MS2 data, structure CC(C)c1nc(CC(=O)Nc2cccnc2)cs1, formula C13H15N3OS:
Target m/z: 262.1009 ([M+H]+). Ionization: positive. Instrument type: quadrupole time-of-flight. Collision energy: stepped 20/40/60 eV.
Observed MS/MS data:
262.1015: 53 C13H16N3OS+, 244.0895: 4 C13H14N3S+, 168.0484: 9 C8H10NOS+, 140.0534: 88 C7H10NS+, 121.0401: 63 C6H5N2O+
95.0605: 100 C5H7N2+, 94.0288: 2, 93.0446: 3 C5H5N2+, 78.0339: 9 C5H4N+, 70.9952: 19
68.0496: 4
Collision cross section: 163.1
